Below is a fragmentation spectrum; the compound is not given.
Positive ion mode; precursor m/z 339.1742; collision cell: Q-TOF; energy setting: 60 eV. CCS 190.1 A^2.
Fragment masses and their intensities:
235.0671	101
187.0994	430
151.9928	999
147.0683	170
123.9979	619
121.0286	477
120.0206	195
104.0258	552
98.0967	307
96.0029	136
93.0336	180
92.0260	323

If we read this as [M+H]+, the neutral should be 339.1742 - 1.0073 = 338.1669 Da.
Tolerance 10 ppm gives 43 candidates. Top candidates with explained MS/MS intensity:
C17H26N2O3S +1.5 ppm, 100%
C11H27N6O2PS +4.6 ppm, 73%
C10H23FN8O2S +6.1 ppm, 89%
C17H23FN2O4 +8.1 ppm, 59%
Highest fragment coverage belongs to C17H26N2O3S, which deviates by +1.5 ppm and has RDBE 6.
Fragment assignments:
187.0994 C12H13NO+, loss of C5H14NO2S
151.9928 C7H4O2S+, loss of C10H23N2O
147.0683 C9H9NO+, loss of C8H18NO2S
123.9979 C6H4OS+, loss of C11H23N2O2
104.0258 C7H4O+, loss of C10H23N2O2S
98.0967 C6H12N+, loss of C11H15NO3S
96.0029 C5H4S+, loss of C12H23N2O3
93.0336 C6H5O+, loss of C11H22N2O2S
92.0260 C6H4O+, loss of C11H23N2O2S
Structural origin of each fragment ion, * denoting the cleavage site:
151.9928 *C(=O)c1ccc(S(*)=O)cc1
123.9979 *c1ccc(S(*)=O)cc1
104.0258 *C(=O)c1ccc(*)cc1
All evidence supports C17H26N2O3S with the connectivity CC1CN(CC(C)(C)O)CCN1C(=O)c1ccc(S(C)=O)cc1.
